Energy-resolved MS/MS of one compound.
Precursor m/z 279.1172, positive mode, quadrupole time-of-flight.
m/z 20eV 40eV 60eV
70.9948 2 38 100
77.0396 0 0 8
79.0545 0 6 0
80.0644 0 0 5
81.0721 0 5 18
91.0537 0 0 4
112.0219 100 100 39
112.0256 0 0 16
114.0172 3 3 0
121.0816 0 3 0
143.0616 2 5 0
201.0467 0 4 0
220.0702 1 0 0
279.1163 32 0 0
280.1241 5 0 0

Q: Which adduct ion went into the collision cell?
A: [M+H-H2O]+
Q: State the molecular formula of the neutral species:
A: C14H20N2O3S
Q: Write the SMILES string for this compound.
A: Cc1nc(CN(C)C(=O)C2CCCC(C(=O)O)C2)cs1
